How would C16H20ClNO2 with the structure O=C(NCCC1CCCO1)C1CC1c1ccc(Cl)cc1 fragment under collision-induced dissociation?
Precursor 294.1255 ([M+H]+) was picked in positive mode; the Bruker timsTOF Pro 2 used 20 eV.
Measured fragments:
# +++ > 30 %
116.1076 179.0267 294.1263
# ++ 5–30 %
81.0701 144.0579 196.0533
Collision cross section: 174.7
